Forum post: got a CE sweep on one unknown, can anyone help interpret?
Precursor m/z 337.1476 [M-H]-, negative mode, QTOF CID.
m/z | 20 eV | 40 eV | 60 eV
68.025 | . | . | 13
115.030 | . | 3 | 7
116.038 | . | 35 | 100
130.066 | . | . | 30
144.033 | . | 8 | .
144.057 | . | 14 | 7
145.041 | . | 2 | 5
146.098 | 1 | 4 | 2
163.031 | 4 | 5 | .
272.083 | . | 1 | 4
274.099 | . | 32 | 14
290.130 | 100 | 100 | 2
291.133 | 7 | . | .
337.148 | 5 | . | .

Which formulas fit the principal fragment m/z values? 290.130 C18H16N3O-; 144.057 C8H6N3-; 130.066 C9H8N-; 68.025 C2H2N3-. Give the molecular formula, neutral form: C19H19FN4O. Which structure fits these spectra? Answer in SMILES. CC(C)(CNC(=O)c1ccc(-n2cnnc2)cc1)c1ccccc1F.
